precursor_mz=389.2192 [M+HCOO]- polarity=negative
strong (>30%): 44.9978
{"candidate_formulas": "C9H26F2N10O2 (+0.5 ppm), C19H28N4O2 (-0.7 ppm), C19H36OS2 (+0.7 ppm), C10H30FN8O2P (-1.0 ppm); 13 CHNOPSFCl formulas within 5 ppm", "formula": "C19H28N4O2", "rdbe": "8", "smiles": "CC(C)C(=O)NC1CCCN(C(=O)c2cccnc2N2CCCC2)C1", "instrument": "Orbitrap ID-X", "collision_energy": "NCE 60"}
